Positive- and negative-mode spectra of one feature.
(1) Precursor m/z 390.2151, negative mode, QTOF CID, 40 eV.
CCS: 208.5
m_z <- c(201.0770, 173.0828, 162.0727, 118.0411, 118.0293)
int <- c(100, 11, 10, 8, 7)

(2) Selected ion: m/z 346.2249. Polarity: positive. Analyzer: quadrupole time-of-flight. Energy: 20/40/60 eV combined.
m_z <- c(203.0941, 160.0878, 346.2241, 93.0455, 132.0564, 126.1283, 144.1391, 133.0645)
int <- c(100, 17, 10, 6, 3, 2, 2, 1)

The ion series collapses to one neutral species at 345.2169 from 390.2151 as [M+HCOO]-; 345.2176 from 346.2249 as [M+H]+.
formula: C18H27N5O2
fragments: from the [M+H]+ precursor, 203.0941 C10H11N4O+; 160.0878 C9H10N3+; 93.0455 C5H5N2+
smiles: CC1(C)CN(C(=O)NCCCc2nnc3ccccn23)CC(C)(C)O1
